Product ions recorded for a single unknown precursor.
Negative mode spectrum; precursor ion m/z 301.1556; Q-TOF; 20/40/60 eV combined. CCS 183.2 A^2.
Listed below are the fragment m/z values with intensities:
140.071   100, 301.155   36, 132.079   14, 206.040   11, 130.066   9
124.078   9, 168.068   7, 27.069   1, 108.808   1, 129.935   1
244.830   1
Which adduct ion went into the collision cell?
[M-H]-
Formula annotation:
C17H22N2O3
Q: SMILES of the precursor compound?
O=C(O)C1CCCN(CC(=O)N2CCCc3ccccc32)C1
